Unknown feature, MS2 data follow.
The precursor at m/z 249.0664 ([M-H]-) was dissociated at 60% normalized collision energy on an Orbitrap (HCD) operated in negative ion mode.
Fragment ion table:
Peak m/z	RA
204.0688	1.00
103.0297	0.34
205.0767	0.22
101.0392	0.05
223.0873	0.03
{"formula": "C15H10N2O2", "smiles": "O=C(O)c1cc(-c2cccnc2)nc2ccccc12"}
